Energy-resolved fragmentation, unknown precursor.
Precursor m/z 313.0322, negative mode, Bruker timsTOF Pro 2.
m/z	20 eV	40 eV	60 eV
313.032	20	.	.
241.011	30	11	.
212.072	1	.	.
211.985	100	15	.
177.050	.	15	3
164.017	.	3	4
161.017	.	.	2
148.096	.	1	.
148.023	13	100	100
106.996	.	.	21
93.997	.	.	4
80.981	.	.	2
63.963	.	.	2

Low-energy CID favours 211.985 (C8H6NO2S2-), whereas high-energy CID favours 148.023 (C8H6NS-).
ADDUCT: [M-H]-
FRAGMENTS: 241.011 C9H9N2O2S2-, 211.985 C8H6NO2S2-, 148.023 C8H6NS-
FORMULA: C12H14N2O4S2
SMILES: n1c(C)sc2cc(S(=O)(=O)N(C)C(C)C(=O)O)ccc12
